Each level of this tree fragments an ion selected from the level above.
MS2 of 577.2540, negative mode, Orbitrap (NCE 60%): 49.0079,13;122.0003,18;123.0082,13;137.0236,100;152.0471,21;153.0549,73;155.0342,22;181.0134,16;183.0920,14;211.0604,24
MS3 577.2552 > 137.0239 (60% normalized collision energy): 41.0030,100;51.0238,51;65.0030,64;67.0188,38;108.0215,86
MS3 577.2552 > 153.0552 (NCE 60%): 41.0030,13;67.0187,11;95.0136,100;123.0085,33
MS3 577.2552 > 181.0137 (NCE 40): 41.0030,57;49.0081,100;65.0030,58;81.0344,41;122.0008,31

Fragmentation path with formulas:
C32H37N2O8- -(C25H32N2O5)-> C7H5O3-
C32H37N2O8- -(C24H28N2O5)-> C8H9O3-
Question: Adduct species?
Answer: [M-H]-
Question: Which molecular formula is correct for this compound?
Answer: C32H38N2O8
Question: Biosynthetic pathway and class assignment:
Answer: Alkaloids; Tryptophan alkaloids; Yohimbine-like alkaloids
Question: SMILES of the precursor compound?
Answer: COC(=O)C1C2CC3c4[nH]c5ccccc5c4CCN3CC2CC(OC(=O)c2cc(OC)c(OC)c(OC)c2)C1OC
Question: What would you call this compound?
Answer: Deserpidine
